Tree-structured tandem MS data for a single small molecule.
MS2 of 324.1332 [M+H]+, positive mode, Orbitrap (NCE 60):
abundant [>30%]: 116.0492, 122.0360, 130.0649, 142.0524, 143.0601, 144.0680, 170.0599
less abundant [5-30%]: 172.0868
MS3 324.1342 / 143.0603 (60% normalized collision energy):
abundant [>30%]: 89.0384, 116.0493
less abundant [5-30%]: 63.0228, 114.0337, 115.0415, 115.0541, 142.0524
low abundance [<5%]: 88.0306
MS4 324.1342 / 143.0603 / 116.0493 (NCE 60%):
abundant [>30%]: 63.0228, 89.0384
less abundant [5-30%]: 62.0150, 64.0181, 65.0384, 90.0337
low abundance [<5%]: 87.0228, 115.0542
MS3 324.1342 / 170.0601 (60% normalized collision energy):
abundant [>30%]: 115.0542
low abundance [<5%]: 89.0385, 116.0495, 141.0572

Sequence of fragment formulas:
C18H18N3O3+, minus C9H11NO3 gives C9H7N2+, minus CHN gives C8H6N+
formula: C18H17N3O3
smiles: COc1ccccc1OCC(=O)NN=Cc1c[nH]c2ccccc12
